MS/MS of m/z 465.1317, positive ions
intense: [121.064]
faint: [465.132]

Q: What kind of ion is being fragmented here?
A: [M+H]+
Q: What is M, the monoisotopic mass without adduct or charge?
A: 464.1251
Q: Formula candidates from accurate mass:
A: C13H19F2N10O5P (-0.3 ppm), C26H12N10 (-0.5 ppm), C24H21ClN4O4 (-1.5 ppm); 177 CHNOPSFCl formulas within 5 ppm
Q: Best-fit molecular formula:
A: C24H21ClN4O4
Q: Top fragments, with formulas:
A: 121.064 C8H9O+
Q: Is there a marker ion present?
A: 121.064 = methoxybenzyl
Q: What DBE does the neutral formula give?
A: 16
Q: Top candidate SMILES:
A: COc1ccc(Cn2c(=O)c3ncccc3n(CC(=O)NCc3ccccc3Cl)c2=O)cc1
Q: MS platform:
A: Orbitrap ID-X
Q: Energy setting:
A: NCE 20
